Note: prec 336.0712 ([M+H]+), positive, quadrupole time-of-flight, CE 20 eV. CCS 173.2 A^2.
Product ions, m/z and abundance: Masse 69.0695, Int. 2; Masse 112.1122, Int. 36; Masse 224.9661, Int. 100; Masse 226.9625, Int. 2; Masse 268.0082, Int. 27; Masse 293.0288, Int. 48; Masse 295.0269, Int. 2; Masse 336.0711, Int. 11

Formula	C15H18BrN3O
Name	{[5-(2-bromophenyl)-1,3,4-oxadiazol-2-yl]methyl}(1-cyclopropylethyl)methylamine
Smiles	Brc1ccccc1-c1nnc(CN(C)C(C)C2CC2)o1
